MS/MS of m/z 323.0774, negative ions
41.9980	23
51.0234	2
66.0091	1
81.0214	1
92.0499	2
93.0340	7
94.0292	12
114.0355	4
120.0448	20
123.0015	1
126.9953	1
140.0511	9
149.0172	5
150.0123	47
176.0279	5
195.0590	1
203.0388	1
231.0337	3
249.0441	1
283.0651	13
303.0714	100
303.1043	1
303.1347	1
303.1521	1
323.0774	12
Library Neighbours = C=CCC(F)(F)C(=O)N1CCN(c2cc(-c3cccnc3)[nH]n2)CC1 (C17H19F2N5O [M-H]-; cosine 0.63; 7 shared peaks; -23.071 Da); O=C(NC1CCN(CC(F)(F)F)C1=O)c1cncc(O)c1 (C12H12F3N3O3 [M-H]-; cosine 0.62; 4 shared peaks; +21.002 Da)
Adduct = [M-H]-
Formula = C14H14F2N4OS
Fragments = 303.0714 C14H12FN4OS-, 150.0123 C6H4N3S-, 41.9980 CNO-
Smiles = O=C(NC1CN(c2ncnc3ccsc23)C1)C1CC(F)(F)C1
Instrument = Orbitrap ID-X
Collision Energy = NCE 20/30/60 merged
